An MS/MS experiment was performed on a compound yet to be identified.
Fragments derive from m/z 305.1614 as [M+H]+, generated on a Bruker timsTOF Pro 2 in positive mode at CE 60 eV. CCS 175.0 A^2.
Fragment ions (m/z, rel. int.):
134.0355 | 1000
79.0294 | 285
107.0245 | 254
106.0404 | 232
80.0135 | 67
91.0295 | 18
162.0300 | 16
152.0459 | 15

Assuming [M+H]+, subtracting the adduct gives 305.1614 - 1.0073 = 304.1541 Da for the neutral.
Elemental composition C15H20N4O3 (+1.9 ppm, RDBE 8), picked from 21 formulas within 10 ppm.
Can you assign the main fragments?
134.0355 C6H4N3O+, loss of C9H17NO2
106.0404 C5H4N3+, loss of C10H17NO3
Assigned: 5-(2,6-diethylmorpholine-4-carbonyl)-1H,2H,3H-imidazo[4,5-b]pyridin-2-one / C15H20N4O3 / CCC1CN(C(=O)c2ccc3[nH]c(=O)[nH]c3n2)CC(CC)O1
A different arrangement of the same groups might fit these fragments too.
